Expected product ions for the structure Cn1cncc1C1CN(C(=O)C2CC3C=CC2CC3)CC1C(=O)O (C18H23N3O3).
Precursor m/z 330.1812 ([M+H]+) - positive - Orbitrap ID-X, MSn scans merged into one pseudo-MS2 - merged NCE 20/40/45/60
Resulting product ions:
# m/e,RelativeIntensity
55.018,114
81.045,32
95.060,28
107.060,114
109.076,31
121.076,77
122.084,82
123.092,86
134.035,29
135.055,28
135.092,113
153.066,101
167.082,36
178.098,59
179.082,49
196.108,352
222.087,68
250.119,1000
330.181,700
